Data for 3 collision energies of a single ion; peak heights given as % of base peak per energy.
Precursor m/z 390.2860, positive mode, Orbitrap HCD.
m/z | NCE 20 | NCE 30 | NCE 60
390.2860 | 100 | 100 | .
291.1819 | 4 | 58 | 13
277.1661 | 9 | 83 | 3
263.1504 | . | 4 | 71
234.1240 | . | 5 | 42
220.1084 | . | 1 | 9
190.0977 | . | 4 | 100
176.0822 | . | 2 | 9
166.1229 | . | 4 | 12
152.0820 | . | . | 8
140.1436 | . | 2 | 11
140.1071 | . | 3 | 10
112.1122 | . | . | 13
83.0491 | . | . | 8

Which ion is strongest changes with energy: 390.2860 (C21H36N5O2+) at the low end, 190.0977 (C10H12N3O+) at the high end.
1. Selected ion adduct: [M+H]+
2. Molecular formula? C21H35N5O2
3. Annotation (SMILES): COc1nccc(N2CCC(CC(=O)NCCCN3CCC(C)CC3)CC2)n1
4. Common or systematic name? 2-[1-(2-METHOXYPYRIMIDIN-4-YL)PIPERIDIN-4-YL]-N-[3-(4-METHYLPIPERIDIN-1-YL)PROPYL]ACETAMIDE
